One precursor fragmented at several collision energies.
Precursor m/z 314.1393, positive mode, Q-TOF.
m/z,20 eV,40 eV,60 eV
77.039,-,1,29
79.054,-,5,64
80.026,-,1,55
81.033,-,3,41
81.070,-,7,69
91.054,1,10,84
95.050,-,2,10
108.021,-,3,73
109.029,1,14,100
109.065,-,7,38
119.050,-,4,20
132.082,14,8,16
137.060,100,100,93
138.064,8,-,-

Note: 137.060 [C8H9O2+] is the top peak at low CE, replaced by 109.029 [C6H5O2+] once the energy is high.
ADDUCT	[M+H]+
FORMULA	C18H19NO4
SMILES	CCCc1occc1C(=O)N1CCc2ccccc2C1C(=O)O
